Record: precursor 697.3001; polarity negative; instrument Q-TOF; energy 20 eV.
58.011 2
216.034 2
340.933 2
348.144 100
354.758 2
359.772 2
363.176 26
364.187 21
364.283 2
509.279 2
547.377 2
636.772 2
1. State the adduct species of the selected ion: [2M-H]-
2. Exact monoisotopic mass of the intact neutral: 349.1539
3. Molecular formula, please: C19H19N5O2
4. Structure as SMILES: O=C(CN1CCCNC1=O)Nc1cccc(-c2nc3ccccc3[nH]2)c1
